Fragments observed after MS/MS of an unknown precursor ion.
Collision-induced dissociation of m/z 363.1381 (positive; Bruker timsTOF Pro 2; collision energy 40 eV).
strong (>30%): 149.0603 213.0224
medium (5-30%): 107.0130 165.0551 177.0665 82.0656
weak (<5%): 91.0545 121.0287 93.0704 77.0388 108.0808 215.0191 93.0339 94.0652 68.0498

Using [M+H]+, the arithmetic 363.1381 - 1.0073 gives 362.1308 Da for M.
Accurate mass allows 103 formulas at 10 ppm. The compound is C18H22N2O4S (+2.2 ppm, 9 rings plus double bonds).
Proposed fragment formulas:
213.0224 C9H9O4S+, loss of C9H14N2
149.0603 C9H9O2+, loss of C9H14N2O2S
121.0287 C7H5O2+, loss of C11H18N2O2S
107.0130 C6H3O2+, loss of C12H20N2O2S
93.0704 C7H9+, loss of C11H14N2O4S
91.0545 C7H7+, loss of C11H16N2O4S
82.0656 C5H8N+, loss of C13H15NO4S
Matched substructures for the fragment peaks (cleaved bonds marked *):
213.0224 *S(=O)(=O)c1ccc2c(c1)OCCCO2
149.0603 *c1ccc2c(c1)OCCCO2
82.0656 *C1CCN(*)CC1
Our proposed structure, O=S(=O)(c1ccc2c(c1)OCCCO2)N1CCC(n2cccc2)CC1, matches the formula C18H22N2O4S.
